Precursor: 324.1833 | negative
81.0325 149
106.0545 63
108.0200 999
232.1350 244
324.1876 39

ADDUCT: [M-H]-
FORMULA: C18H23N5O
FRAGMENTS: 232.1350 C12H16N4O-, 108.0200 C4H2N3O-
SMILES: n1ccc(Cn2cc(NC(=O)C3CC3C3CCNCC3)cn2)cc1
NAME: (1R,2S)-2-(piperidin-4-yl)-N-{1-[(pyridin-4-yl)methyl]-1H-pyrazol-4-yl}cyclopropane-1-carboxamide
INSTRUMENT: Bruker timsTOF Pro 2
COLLISION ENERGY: 40 eV
CCS: 195.0
